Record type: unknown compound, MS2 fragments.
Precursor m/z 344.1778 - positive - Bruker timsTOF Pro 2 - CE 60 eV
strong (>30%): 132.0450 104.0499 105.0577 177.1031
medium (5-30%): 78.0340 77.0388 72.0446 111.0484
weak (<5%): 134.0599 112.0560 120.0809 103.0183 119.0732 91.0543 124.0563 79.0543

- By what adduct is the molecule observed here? [M+H]+
- Which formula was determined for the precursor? C19H23FN3O2+
- Identify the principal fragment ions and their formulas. 134.0599 C8H8NO+, 120.0809 C8H10N+, 112.0560 C6H7FN+, 111.0484 C6H6FN+, 105.0577 C7H7N+, 104.0499 C7H6N+, 77.0388 C6H5+, 72.0446 C3H6NO+
- From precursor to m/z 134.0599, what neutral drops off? C11H15FN2O
- Empirical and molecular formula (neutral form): C19H22FN3O2
- Count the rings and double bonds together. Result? 10
- Report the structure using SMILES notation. CCN(C(=O)CNc1ccc(C(=O)N(C)C)cc1)c1ccc(F)cc1
